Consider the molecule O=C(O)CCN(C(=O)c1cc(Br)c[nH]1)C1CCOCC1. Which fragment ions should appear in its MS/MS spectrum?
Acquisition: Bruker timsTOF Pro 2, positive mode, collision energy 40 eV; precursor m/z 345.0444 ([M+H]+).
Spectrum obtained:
84.0448; 25%
85.0655; 4%
90.0555; 11%
102.0556; 29%
114.0922; 30%
143.9451; 13%
157.9603; 5%
171.9399; 91%
174.1132; 100%
Collision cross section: 169.9
